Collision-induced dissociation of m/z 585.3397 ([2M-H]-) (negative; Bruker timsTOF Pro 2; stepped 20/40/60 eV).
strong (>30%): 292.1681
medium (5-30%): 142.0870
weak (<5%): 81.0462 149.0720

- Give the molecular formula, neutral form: C15H23N3O3
- Which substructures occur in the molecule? carboxylic acid, amide, imidazole
- Identify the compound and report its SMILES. Cc1nccn1CCCC(=O)NC1CCC(C(=O)O)CC1
- Give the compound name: 4-[4-(2-methyl-1H-imidazol-1-yl)butanamido]cyclohexane-1-carboxylic acid
